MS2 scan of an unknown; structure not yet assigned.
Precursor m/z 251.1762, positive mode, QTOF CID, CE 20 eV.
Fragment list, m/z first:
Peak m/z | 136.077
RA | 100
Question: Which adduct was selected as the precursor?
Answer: [M+H]+
Question: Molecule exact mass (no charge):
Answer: 250.1681
Question: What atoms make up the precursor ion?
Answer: C14H23N2O2+
Question: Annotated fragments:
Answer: 136.077 C8H10NO+
Question: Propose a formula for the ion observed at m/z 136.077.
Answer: C8H10NO+
Question: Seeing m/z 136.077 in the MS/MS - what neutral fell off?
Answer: C6H13NO
Question: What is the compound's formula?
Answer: C14H22N2O2
Question: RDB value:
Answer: 5
Question: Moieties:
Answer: amide; alcohol
Question: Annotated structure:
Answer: C1CCC(O)C1CNC(=O)c1ccn(C)c1CC
